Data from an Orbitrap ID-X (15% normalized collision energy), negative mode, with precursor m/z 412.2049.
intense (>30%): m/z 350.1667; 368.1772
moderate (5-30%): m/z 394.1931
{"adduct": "[M-H]-", "neutral_mass": "413.2122", "formula": "C21H28BN3O5", "precursor_ion": "C21H27BN3O5-", "fragments": "394.1931 C21H25BN3O4-, 368.1772 C19H23BN3O4-, 350.1667 C19H21BN3O3-", "neutral_losses": "H2O (water) to 394.1931", "smiles": "c1ccccc1-c1cccc(C(=O)NC(C(=O)NC(CC(C)C)B(O)O)C(C)O)n1", "name": "Delanzomib"}
